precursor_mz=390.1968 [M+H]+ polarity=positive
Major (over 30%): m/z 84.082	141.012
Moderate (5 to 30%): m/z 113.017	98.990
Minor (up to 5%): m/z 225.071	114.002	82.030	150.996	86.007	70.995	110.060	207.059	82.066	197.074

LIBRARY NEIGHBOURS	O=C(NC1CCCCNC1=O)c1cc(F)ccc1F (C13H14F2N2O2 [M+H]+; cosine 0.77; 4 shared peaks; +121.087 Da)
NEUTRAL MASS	389.1885
FORMULA	C19H27N5O2S
PRECURSOR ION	C19H28N5O2S+
FRAGMENTS	141.012 C5H5N2OS+; 113.017 C4H5N2S+; 84.082 C5H10N+
DIAGNOSTIC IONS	84.082 = tetrahydropyridinium (piperidine type)
SMILES	Cc1cnn(C2CCCN(C(=O)Cc3csc(NC(=O)C(C)(C)C)n3)C2)c1
INSTRUMENT	Bruker timsTOF Pro 2
COLLISION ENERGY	60 eV
CCS	195.0
